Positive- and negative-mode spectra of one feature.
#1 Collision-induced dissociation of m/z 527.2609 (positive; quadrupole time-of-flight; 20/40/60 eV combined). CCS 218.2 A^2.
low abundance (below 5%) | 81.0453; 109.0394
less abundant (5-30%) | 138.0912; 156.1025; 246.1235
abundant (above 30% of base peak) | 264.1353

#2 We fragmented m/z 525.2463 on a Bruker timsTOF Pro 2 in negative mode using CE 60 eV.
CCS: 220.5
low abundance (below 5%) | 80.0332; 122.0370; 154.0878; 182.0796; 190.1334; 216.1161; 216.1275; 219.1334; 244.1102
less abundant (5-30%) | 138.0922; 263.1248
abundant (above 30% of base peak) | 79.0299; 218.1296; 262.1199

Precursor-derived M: 263.1268 from 527.2609 as [2M+H]+, 263.1268 from 525.2463 as [2M-H]-.
1. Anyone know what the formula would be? C13H17N3O3
2. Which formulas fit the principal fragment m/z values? from the [2M+H]+ precursor, 264.1353 C13H18N3O3+; 246.1235 C13H16N3O2+; 156.1025 C8H14NO2+; 138.0912 C8H12NO+; 109.0394 C5H5N2O+
3. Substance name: 3-[1-(pyridazine-4-carbonyl)piperidin-2-yl]propanoic acid
4. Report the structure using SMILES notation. O=C(O)CCC1CCCCN1C(=O)c1ccnnc1
